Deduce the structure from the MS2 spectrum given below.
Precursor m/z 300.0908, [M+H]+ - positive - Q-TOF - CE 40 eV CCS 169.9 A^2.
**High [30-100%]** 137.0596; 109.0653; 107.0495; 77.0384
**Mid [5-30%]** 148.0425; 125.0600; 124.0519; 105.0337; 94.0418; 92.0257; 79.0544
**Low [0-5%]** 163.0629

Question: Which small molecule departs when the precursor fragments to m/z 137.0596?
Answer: C5H9NO3S
Question: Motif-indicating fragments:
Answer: 77.0384 = phenyl
Question: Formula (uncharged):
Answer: C13H17NO5S
Question: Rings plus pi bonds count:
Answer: 6
Question: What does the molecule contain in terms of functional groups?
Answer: amide, methoxy, benzene ring
Question: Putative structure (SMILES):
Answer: COc1cccc(OCC(=O)NC2CCS(=O)(=O)C2)c1
